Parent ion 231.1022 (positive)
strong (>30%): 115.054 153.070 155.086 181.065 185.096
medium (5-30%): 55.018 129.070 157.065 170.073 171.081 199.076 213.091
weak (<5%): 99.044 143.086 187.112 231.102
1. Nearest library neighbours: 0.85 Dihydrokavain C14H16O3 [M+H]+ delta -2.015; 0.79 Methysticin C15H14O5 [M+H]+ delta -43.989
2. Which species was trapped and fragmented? [M+H]+
3. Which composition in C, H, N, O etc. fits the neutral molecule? C14H14O3
4. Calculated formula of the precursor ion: C14H15O3+
5. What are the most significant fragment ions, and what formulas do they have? 185.096 C13H13O+, 153.070 C12H9+, 115.054 C9H7+
6. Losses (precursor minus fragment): CH2O2 (formic acid (or H2O + CO)) to 185.096
7. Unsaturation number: 8
8. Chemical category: Phenylpropanoids and polyketides / Kavalactones
9. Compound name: Kawain
10. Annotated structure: COC1=CC(=O)OC(C=Cc2ccccc2)C1
11. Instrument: Orbitrap ID-X
12. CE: NCE 20
